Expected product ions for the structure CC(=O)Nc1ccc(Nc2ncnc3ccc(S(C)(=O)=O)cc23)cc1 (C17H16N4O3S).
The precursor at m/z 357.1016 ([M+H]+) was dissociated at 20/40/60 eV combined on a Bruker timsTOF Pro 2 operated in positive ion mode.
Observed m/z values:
- high, > 30 %: 357.103 [C17H17N4O3S+]	236.106	277.109 [C16H13N4O+]
- mid, 5–30 %: 235.102	315.092 [C15H15N4O2S+]	221.083	208.088
- low, ≤ 5 %: 209.094	237.105	234.098	130.053 [C8H6N2+]	249.114 [C15H13N4+]
